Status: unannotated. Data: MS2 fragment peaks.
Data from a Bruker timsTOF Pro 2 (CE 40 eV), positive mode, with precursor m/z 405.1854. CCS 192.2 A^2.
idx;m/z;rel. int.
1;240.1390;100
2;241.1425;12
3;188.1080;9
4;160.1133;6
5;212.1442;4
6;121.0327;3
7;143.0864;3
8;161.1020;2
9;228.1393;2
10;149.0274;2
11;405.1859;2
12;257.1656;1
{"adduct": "[M+H]+", "formula": "C21H28N2O4S", "smiles": "o1c(C2CCCN2C(=O)CCCS(C)(=O)=O)nc(-c2ccccc2)c1C(C)C"}
